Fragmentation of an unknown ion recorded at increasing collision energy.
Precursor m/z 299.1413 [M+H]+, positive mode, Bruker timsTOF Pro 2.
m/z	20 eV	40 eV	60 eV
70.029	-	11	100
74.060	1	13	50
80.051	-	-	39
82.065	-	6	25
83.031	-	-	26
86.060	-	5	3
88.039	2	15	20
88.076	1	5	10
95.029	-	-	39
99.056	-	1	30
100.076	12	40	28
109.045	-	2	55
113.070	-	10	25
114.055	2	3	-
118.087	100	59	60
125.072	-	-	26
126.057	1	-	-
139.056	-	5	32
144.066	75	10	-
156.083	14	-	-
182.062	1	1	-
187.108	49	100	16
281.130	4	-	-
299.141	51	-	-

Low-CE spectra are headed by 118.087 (C5H12NO2+); high-CE spectra are headed by 70.029 (C3H4NO+).
Fragments	187.108 C8H15N2O3+, 156.083 C8H11FNO+, 144.066 C6H10NO3+, 139.056 C8H8FO+, 118.087 C5H12NO2+, 113.070 C5H9N2O+, 109.045 C7H6F+, 100.076 C5H10NO+
Formula	C14H19FN2O4
Smiles	O=C(NCCOc1cccc(F)c1)N1CCOC(CO)C1
